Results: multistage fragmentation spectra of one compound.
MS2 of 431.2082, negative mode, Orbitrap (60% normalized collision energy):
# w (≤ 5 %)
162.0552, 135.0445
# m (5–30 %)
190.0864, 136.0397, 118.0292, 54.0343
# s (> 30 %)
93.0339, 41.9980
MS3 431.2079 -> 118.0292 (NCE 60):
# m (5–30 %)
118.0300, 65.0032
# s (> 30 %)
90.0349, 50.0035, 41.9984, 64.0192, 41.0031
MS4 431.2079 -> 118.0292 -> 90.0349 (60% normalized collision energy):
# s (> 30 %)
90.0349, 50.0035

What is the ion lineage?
C25H27N4O3- -(C18H23N3O2)-> C7H4NO- -(CO)-> C6H4N-
{"adduct": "[M-H]-", "formula": "C25H28N4O3", "smiles": "COc1ccccc1C(=O)NC1CCN(C(=O)c2cc(-c3ccc(C)cc3C)n[nH]2)CC1"}
